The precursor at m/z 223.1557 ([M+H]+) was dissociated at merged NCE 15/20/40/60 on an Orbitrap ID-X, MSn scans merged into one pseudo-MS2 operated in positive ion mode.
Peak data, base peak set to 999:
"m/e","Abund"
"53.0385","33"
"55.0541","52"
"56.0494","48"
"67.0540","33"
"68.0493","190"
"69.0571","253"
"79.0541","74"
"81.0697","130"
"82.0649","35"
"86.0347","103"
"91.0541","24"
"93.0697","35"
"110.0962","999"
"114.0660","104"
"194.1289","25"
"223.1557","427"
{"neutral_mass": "222.1481", "formula": "C11H18N4O", "fragments": "110.0962 C7H12N+; 69.0571 C4H7N+; 68.0493 C4H6N+", "groups": "secondary amine; pyrrolidine", "smiles": "CCn1c(C2NCCC2C2CC2)n[nH]c1=O"}
